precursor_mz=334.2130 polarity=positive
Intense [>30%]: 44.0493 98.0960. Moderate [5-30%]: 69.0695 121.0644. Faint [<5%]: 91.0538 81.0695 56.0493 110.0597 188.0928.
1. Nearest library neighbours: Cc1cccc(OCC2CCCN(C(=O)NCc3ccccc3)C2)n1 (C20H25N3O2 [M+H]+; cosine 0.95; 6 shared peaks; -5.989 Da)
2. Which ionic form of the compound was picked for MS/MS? [M+H]+
3. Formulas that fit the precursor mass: C11H27N9OS (-0.6 ppm), C18H27N3O3 (+1.4 ppm), C16H32NO4P (-3.5 ppm); 8 CHNOPSFCl formulas within 5 ppm
4. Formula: C18H27N3O3
5. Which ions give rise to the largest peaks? 121.0644 C8H9O+; 98.0960 C6H12N+; 81.0695 C6H9+; 69.0695 C5H9+; 44.0493 C2H6N+
6. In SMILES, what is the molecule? Cc1cc(OCC2CCCN(C(=O)NC3CCOCC3)C2)ccn1
7. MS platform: Orbitrap ID-X
8. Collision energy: NCE 60
